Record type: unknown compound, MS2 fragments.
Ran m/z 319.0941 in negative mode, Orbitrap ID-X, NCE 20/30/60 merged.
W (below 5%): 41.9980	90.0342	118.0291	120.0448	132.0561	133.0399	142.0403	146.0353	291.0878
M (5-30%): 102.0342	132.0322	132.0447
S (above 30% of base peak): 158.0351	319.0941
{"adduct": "[M-H]-", "neutral_mass": "320.1022", "formula": "C16H12N6O2", "groups": "amide, benzene ring, imidazole", "smiles": "O=C(Cn1nnc2ccccc2c1=O)Nc1nc2ccccc2[nH]1"}
